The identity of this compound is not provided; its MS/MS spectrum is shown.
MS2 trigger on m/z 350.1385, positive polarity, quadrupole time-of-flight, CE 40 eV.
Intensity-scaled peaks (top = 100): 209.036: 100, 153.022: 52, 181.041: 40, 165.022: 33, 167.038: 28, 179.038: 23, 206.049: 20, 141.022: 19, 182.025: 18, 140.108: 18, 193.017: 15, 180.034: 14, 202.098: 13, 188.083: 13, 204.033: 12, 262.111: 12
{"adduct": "[M+H]+", "neutral_mass": "349.1306", "precursor_ion": "C16H21ClN5O2+", "fragments": "193.017 C9H6ClN2O+, 167.038 C8H8ClN2+, 165.022 C8H6ClN2+, 153.022 C7H6ClN2+, 141.022 C6H6ClN2+", "formula": "C16H20ClN5O2", "rdbe": "9", "groups": "amide, benzene ring, aryl chloride", "name": "N-(5-chloro-2-acetamidophenyl)-1-(3-methylbutyl)-1H-1,2,3-triazole-4-carboxamide", "smiles": "CC(=O)Nc1ccc(Cl)cc1NC(=O)c1cn(CCC(C)C)nn1"}
